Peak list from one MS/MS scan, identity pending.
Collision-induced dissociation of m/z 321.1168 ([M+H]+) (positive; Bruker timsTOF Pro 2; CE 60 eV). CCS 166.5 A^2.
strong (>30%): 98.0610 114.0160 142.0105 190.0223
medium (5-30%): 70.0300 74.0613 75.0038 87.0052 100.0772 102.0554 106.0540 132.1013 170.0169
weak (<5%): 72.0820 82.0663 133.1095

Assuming [M+H]+, what neutral mass results? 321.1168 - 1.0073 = 320.1095 Da.
59 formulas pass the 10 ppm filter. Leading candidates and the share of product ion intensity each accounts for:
C12H15F3N4O3 -0.3 ppm, 100%
C13H19F2N2O3P -1.9 ppm, 100%
C15H14F2N4O2 +3.3 ppm, 100%
Fragments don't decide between C12H15F3N4O3 and C15H14F2N4O2 here. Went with C12H15F3N4O3 (-0.3 ppm, RDBE 6).
Proposed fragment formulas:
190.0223 C6H3F3N3O+, loss of C6H13NO2
132.1013 C6H14NO2+, loss of C6H2F3N3O
102.0554 C4H8NO2+, loss of C8H8F3N3O
100.0772 C5H10NO+, loss of C7H6F3N3O2; methylene-morpholinium
98.0610 C5H8NO+, loss of C7H8F3N3O2
74.0613 C3H8NO+, loss of C9H8F3N3O2
70.0300 C3H4NO+, loss of C9H12F3N3O2
Substructure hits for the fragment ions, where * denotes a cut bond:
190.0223 *C(=O)Nc1ccc(C(F)(F)F)nn1
132.1013 *N1CCOC(COC)C1
100.0772 *CC1CN(*)CCO1
98.0610 *CC1CN(*)CCO1
Conclusion: 2-(methoxymethyl)-N-[6-(trifluoromethyl)pyridazin-3-yl]morpholine-4-carboxamide, C12H15F3N4O3, COCC1CN(C(=O)Nc2ccc(C(F)(F)F)nn2)CCO1.
